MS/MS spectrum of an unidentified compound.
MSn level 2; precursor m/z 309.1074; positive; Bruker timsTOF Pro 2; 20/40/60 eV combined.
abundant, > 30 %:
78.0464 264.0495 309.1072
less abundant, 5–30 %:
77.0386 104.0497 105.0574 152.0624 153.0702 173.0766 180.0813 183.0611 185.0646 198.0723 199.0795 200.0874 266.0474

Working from [M+H]+: M = 309.1074 - 1.0073 = 308.1001 Da.
Accurate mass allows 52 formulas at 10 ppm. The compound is C15H17FN2O2S (+2.1 ppm, 8 rings plus double bonds).
Interpreting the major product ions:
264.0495 C13H11FNO2S+, loss of dimethylamine or ethylamine (C2H7N)
105.0574 C7H7N+, loss of C8H11FNO2S
104.0497 C7H6N+, loss of C8H12FNO2S
78.0464 C6H6+, loss of C9H12FN2O2S
77.0386 C6H5+, loss of C9H13FN2O2S; phenyl
Candidate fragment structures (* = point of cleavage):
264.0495 *Cc1cccc(NS(=O)(=O)c2cccc(F)c2)c1
105.0574 *Cc1cccc(N*)c1
104.0497 *Cc1cccc(N*)c1
It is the C15H17FN2O2S compound drawn as c1ccc(CN(C)C)cc1NS(=O)(=O)c1cccc(F)c1.
